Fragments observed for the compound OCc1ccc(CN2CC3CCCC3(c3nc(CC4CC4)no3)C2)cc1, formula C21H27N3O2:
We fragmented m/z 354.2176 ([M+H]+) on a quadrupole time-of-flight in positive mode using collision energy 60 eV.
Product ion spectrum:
**Intense (30-100%)** 77.038 [C6H5+] 91.054 [C7H7+] 93.070 [C7H9+]
**Moderate (5-30%)** 121.065 [C8H9O+] 79.054 [C6H7+] 103.054 [C8H7+]
**Faint (0-5%)** 155.061 [C10H7N2+] 108.081 [C7H10N+] 118.053 [C7H6N2+] 81.070 [C6H9+]
